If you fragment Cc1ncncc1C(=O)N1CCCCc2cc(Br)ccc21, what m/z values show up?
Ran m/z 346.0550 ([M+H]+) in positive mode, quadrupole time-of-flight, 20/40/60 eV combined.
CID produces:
|m/z|Intensität|
|:---|:---|
|346.0557|100|
|121.0399|78|
|94.0288|35|
|123.0560|25|
|96.0446|23|
|93.0446|15|
|321.0434|14|
|226.0234|11|
